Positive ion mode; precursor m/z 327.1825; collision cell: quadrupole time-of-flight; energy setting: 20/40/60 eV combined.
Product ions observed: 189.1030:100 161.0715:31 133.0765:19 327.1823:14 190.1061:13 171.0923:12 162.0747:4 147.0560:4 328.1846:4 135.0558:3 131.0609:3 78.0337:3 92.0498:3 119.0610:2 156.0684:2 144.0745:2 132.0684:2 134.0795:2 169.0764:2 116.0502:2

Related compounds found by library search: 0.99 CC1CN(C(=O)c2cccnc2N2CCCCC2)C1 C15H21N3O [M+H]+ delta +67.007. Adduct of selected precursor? [M+H]+. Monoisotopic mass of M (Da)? 326.1743. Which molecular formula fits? C18H22N4O2. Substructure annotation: amide; methoxy; pyridine; piperidine. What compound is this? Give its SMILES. COc1ncc(C)cc1NC(=O)c1cccnc1N1CCCCC1.
